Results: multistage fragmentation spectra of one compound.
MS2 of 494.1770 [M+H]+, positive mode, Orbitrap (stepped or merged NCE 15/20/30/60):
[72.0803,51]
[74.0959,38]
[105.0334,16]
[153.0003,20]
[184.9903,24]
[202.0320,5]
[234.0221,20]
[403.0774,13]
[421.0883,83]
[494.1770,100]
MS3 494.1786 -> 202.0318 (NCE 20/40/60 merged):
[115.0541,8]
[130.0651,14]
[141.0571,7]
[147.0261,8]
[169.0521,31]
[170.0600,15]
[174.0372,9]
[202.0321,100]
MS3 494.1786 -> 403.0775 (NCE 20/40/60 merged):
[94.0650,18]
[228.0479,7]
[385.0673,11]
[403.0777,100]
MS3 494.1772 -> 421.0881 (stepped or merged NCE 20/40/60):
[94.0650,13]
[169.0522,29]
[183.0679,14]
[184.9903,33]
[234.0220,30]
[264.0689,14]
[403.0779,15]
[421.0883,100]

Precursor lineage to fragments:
C23H32N3O5S2+ -(C4H13NO)-> C19H19N2O4S2+
C23H32N3O5S2+ -(C4H11N)-> C19H21N2O5S2+
Formula: C23H31N3O5S2
Smiles: CCN(CC)S(=O)(=O)c1ccc(NC(=O)c2cccc(S(=O)(=O)N3CCC(C)CC3)c2)cc1
